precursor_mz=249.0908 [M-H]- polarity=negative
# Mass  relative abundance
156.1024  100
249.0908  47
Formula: C9H18N2O4S
Groups: carboxylic acid; sulfonamide; pyrrolidine
Smiles: CNS(=O)(=O)N1CCC(C(=O)O)(C(C)C)C1
Instrument: Orbitrap ID-X
Collision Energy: NCE 20%
